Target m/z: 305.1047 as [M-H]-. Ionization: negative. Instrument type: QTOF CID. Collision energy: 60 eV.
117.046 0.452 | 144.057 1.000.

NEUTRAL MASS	306.1117
FORMULA	C17H14N4O2
PRECURSOR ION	C17H13N4O2-
FRAGMENTS	144.057 C8H6N3-; 117.046 C7H5N2-
GROUPS	amide, benzene ring
SMILES	C(=O)(NC)c1cccc(C(=O)Nc2cnc3ccccc3n2)c1
